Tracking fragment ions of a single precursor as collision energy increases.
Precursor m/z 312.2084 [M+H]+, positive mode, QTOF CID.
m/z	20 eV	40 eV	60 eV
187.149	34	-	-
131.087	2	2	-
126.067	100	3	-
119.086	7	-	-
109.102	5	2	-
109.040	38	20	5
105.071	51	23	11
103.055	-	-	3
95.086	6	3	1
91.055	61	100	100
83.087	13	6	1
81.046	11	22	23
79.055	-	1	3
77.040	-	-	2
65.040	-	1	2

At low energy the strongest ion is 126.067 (C5H8N3O+), but at high energy 91.055 (C7H7+) outgrows it.
Which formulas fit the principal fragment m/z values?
187.149 C14H19+; 126.067 C5H8N3O+; 109.040 C5H5N2O+; 105.071 C8H9+; 91.055 C7H7+; 83.087 C6H11+; 81.046 C4H5N2+
Identify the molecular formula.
C19H25N3O
Propose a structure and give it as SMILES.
[nH]1nccc1CC(=O)NC(CC1CCCCC1)c1ccccc1
